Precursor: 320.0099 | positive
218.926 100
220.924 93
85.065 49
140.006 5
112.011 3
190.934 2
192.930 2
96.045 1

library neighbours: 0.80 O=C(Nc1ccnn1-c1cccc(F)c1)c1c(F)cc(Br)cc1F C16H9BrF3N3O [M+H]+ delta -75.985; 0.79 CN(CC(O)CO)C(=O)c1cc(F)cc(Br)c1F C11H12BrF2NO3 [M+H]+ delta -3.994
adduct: [M+H-H2O]+
formula: C12H14BrF2NO3
rdbe: 5
smiles: c1c(Br)cc(F)c(C(=O)NCC(C)(O)COC)c1F
instrument: Bruker timsTOF Pro 2
collision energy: 40 eV
ccs: 155.2
